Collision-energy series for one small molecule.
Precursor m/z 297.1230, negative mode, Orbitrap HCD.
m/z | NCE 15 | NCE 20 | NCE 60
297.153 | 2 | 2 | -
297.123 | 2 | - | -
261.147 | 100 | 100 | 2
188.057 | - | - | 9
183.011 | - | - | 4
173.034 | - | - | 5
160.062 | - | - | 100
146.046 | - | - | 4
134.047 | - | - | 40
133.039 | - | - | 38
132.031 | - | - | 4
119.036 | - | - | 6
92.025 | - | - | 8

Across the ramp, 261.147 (C12H17N6O-) is the base peak at the low end and 160.062 (C7H6N5-) at the high end.
Adduct: [M+Cl]-
Fragments: 261.147 C12H17N6O-; 160.062 C7H6N5-; 134.047 C5H4N5-; 133.039 C5H3N5-
Formula: C12H18N6O
Smiles: CC(Nc1ncnc2nc[nH]c12)C(=O)NC(C)(C)C
Name: N-tert-butyl-2-[(7H-purin-6-yl)amino]propanamide
